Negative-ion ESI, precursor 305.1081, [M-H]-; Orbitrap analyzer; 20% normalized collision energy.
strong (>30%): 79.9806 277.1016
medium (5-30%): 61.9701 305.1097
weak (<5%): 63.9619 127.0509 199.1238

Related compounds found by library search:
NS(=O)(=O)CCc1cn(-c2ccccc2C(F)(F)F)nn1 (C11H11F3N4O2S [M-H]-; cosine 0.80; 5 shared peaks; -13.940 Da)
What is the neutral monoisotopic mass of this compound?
306.1150
Which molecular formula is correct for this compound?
C14H18N4O2S
Precursor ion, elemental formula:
C14H17N4O2S-
Note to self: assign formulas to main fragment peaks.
79.9806 H2NO2S-, 61.9701 NOS-
Structure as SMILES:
O=S(N)(=O)CCc1cn(-c2cccc3c2CCCC3)nn1
